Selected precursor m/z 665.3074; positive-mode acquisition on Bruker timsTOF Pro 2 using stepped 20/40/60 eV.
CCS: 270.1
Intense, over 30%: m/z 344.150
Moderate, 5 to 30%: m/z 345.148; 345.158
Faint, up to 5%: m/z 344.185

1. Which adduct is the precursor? [2M+Na]+
2. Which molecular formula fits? C18H19N5O
